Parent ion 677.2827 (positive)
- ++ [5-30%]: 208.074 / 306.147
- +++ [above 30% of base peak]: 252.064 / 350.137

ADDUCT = [2M+Na]+
FORMULA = C19H21NO4
FRAGMENTS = 350.137 C19H21NNaO4+, 306.147 C18H21NNaO2+, 252.064 C13H11NNaO3+, 208.074 C12H11NNaO+
SMILES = CC(OC(=O)c1nc(-c2ccccc2)oc1C1CC1)C1CCOC1
INSTRUMENT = Bruker timsTOF Pro 2
COLLISION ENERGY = 60 eV
CCS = 251.3
